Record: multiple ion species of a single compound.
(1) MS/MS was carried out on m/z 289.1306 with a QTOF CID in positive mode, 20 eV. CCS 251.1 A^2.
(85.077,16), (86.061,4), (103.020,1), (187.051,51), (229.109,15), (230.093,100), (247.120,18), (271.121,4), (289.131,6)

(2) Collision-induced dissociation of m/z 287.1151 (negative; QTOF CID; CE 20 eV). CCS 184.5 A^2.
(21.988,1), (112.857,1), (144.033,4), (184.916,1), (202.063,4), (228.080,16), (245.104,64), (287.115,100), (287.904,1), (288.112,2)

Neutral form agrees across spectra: 288.1233 from 289.1306 as [M+H]+, 288.1224 from 287.1151 as [M-H]-.
{"formula": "C14H16N4O3", "fragments": "from the [M-H]- precursor, 245.104 C12H13N4O2-, 228.080 C12H10N3O2-, 202.063 C10H8N3O2-, 144.033 C8H4N2O-", "smiles": "CC(=O)NCCNC(=O)c1ccc(-c2nc(C)no2)cc1"}
